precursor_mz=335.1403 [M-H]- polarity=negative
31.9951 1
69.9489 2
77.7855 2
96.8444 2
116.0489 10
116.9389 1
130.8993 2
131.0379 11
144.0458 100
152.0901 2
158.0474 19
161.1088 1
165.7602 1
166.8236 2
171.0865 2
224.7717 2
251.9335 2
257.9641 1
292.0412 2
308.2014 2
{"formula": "C20H20N2O3", "groups": "amide; alcohol; methoxy; benzene ring; indole", "smiles": "COc1ccc2[nH]cc(CC(=O)NC3c4ccccc4CC3O)c2c1", "instrument": "Bruker timsTOF Pro 2", "collision_energy": "60 eV", "ccs": "191.4"}
